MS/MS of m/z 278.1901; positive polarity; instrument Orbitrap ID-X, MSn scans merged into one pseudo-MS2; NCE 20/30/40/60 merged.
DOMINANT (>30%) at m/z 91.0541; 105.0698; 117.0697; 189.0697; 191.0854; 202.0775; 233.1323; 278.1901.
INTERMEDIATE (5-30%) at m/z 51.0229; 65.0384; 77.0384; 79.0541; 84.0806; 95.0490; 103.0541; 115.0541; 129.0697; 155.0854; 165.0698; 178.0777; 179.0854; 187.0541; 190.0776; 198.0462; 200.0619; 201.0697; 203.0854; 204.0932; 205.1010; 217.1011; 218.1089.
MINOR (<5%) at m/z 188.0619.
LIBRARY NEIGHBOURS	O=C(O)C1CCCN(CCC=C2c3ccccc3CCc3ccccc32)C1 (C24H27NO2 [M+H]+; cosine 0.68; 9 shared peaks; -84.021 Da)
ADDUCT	[M+H]+
NEUTRAL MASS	277.1830
FORMULA	C20H23N
PRECURSOR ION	C20H24N+
FRAGMENTS	233.1323 C18H17+, 191.0854 C15H11+, 117.0697 C9H9+
NEUTRAL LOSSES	C2H7N (dimethylamine or ethylamine) to 233.1323
RDBE	10
CLASS	Benzenoids / Dibenzocycloheptenes
NAME	amitriptyline
SMILES	CN(C)CCC=C1c2ccccc2CCc2ccccc21
